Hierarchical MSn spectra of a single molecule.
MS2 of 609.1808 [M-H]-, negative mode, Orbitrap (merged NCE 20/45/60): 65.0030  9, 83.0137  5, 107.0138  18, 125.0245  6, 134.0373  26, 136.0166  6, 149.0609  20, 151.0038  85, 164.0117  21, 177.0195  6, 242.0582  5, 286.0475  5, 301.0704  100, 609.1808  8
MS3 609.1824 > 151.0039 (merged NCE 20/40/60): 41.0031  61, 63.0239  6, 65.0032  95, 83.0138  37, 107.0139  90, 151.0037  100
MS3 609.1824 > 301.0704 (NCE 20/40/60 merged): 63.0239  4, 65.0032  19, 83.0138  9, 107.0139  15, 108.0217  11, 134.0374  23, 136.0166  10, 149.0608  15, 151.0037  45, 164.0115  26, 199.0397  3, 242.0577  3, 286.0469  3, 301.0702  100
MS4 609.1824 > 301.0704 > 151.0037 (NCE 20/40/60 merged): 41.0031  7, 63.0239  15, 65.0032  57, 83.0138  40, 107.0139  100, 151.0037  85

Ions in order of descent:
C28H33O15- -(C21H30O11)-> C7H3O4-
C28H33O15- -(C12H20O9)-> C16H13O6- -(C9H10O2)-> C7H3O4-
Q: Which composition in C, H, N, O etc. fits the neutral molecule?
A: C28H34O15
Q: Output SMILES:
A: COc1cc(C2CC(=O)c3c(O)cc(OC4OC(CO)C(O)C(O)C4OC4OC(C)C(O)C(O)C4O)cc3O2)ccc1O
